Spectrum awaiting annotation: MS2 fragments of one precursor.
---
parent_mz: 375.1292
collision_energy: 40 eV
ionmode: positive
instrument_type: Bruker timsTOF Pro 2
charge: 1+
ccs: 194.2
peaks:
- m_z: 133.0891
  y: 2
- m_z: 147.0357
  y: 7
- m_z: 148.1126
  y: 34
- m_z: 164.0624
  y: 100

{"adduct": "[M+H]+", "neutral_mass": "374.1213", "precursor_ion": "C18H20FN4O2S+", "fragments": "164.0624 C8H7FN3+; 147.0357 C8H4FN2+", "formula": "C18H19FN4O2S", "rdbe": "11", "groups": "sulfonamide; benzene ring; pyrimidine; aryl fluoride", "smiles": "CC(Nc1ncnc2c(F)cccc12)c1ccc(S(=O)(=O)N(C)C)cc1"}
